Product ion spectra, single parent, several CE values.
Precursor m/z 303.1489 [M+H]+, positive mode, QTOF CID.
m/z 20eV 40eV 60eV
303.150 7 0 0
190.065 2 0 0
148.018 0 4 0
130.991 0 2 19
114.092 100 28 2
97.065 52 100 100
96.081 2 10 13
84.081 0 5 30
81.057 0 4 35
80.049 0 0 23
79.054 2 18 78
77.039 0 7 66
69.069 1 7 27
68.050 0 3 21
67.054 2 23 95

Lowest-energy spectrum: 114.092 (C6H12NO+) on top. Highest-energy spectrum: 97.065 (C6H9O+) on top.
Q: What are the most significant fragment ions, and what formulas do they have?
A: 130.991 C3H3N2O2S+, 114.092 C6H12NO+, 97.065 C6H9O+, 96.081 C6H10N+, 84.081 C5H10N+, 81.057 C5H7N+, 80.049 C5H6N+, 79.054 C6H7+
Q: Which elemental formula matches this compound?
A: C12H22N4O3S
Q: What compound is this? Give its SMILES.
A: CC(C)n1cc(S(=O)(=O)NC2(CN)CCOCC2)cn1
